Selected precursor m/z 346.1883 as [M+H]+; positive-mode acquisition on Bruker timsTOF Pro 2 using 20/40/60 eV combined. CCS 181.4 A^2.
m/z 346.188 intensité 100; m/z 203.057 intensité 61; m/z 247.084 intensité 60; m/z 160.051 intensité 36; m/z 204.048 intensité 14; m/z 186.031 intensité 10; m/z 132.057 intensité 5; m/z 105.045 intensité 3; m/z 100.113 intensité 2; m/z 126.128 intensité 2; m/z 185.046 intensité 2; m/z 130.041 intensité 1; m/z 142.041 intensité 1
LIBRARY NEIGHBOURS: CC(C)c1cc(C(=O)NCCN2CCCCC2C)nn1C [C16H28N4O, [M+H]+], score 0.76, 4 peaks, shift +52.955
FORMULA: C17H23N5O3
FRAGMENTS: 247.084 C11H11N4O3+; 203.057 C9H7N4O2+; 186.031 C9H4N3O2+; 160.051 C8H6N3O+; 132.057 C7H6N3+
RDBE: 9
SMILES: Cc1cc(C(=O)NCCN2CCCCC2C)nc2nc(O)[nH]c(=O)c12
